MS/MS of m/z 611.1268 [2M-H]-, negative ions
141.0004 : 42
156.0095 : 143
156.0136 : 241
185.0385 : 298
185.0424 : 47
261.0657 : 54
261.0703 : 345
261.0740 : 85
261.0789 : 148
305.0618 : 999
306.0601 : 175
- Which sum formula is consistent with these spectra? C14H14N2O4S
- Fragment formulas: 261.0703 C13H13N2O2S-, 185.0385 C7H9N2O2S-, 156.0136 C6H6NO2S-, 141.0004 C6H5O2S-
- What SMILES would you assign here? c1cc(C(=O)O)cc(S(=O)(=O)NC(C)c2ccccn2)c1
- Instrument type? Bruker timsTOF Pro 2
- CE: stepped 20/40/60 eV
- Collision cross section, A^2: 228.0
